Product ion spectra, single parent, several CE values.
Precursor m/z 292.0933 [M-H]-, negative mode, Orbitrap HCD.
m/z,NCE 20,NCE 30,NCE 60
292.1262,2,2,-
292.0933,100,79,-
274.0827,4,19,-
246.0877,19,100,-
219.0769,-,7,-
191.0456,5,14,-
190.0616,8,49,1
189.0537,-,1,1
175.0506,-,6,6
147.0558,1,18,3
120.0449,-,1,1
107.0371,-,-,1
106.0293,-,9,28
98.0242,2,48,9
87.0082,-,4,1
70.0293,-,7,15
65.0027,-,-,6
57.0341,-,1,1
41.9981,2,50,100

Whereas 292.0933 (C13H14N3O5-) is the most intense fragment under gentle conditions, 41.9981 (CNO-) prevails under harsh ones.
Q: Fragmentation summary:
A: 274.0827 C13H12N3O4-, 246.0877 C12H12N3O3-, 190.0616 C9H8N3O2-, 147.0558 C8H7N2O-, 98.0242 C4H4NO2-, 70.0293 C3H4NO-, 41.9981 CNO-
Q: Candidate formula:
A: C13H15N3O5
Q: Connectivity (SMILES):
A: Cc1cc(C(=O)NCC(C)(O)C(=O)O)c2c(C)noc2n1
